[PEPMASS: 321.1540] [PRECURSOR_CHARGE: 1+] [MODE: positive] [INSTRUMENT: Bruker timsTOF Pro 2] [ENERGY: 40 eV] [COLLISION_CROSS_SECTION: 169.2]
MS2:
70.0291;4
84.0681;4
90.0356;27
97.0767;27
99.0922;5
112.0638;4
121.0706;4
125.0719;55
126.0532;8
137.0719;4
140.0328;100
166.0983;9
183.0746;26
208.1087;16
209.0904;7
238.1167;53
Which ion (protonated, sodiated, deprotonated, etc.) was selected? [M+H]+. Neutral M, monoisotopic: 320.1460. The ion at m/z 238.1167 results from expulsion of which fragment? C4H5NO. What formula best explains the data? C13H19F3N4O2. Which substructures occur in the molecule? tertiary amine, urea, piperazine, trifluoromethyl. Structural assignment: Cc1cc(CN2CCN(C(=O)N(C)CC(F)(F)F)CC2)no1. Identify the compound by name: N-methyl-4-[(5-methyl-1,2-oxazol-3-yl)methyl]-N-(2,2,2-trifluoroethyl)piperazine-1-carboxamide.
